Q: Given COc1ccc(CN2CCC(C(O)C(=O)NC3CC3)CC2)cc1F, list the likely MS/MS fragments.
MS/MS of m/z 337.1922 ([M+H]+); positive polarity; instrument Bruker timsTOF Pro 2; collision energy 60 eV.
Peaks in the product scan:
# high (30-100%)
139.0560 [C8H8FO+]
# mid (5-30%)
77.0394, 96.0378 [C6H5F+], 105.0344, 109.0458 [C7H6F+], 124.0327 [C7H5FO+]
# low (0-5%)
91.0553
